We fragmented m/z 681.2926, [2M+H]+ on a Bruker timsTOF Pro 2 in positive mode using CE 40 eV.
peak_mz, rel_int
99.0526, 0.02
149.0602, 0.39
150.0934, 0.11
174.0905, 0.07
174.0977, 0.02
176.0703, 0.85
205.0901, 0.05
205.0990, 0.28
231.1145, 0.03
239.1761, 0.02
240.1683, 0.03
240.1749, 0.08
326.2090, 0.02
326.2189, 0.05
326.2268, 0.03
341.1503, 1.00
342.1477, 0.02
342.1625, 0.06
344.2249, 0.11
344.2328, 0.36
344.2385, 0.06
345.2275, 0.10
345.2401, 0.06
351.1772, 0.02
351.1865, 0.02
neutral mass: 340.1423
formula: C19H20N2O4
fragments: 341.1503 C19H21N2O4+; 176.0703 C10H10NO2+; 149.0602 C9H9O2+
rdbe: 11
smiles: N(Cc1ccc2c(c1)OCCO2)C(=O)N1CCc2ccc(O)cc2C1
